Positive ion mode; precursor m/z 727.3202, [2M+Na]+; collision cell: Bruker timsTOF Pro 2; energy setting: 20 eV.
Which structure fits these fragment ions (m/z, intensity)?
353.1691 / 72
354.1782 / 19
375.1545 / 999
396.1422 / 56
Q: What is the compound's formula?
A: C18H20N6O2
Q: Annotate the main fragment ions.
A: 375.1545 C18H20N6NaO2+
